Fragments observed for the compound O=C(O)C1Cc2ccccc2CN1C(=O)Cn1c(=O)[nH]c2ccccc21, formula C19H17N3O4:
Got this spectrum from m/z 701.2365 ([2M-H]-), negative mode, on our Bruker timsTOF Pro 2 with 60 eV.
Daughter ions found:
133.0398 9
145.0399 9
173.0349 43
173.0393 8
176.0710 100
288.1137 9
306.1255 6
332.1035 4
Collision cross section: 245.7
